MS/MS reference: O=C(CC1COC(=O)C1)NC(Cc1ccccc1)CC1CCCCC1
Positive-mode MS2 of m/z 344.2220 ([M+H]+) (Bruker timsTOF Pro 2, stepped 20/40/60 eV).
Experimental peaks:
344.223 999 C21H30NO3+
144.066 339 C6H10NO3+
91.055 339 C7H7+
126.056 153 C6H8NO2+
105.070 64 C8H9+
98.060 62 C5H8NO+
109.029 61 C6H5O2+
